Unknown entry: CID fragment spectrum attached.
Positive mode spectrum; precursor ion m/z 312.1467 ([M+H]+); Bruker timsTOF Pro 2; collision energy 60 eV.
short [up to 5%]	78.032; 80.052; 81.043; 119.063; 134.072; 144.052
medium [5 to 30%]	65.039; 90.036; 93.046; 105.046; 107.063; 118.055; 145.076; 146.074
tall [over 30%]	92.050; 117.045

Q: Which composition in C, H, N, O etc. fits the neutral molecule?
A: C16H17N5O2
Q: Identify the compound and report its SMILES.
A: Cc1ncccc1-c1noc(C2OCCC2Cn2ccnc2)n1
Q: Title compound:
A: 3-{5-[(2S,3S)-3-[(1H-imidazol-1-yl)methyl]oxolan-2-yl]-1,2,4-oxadiazol-3-yl}-2-methylpyridine
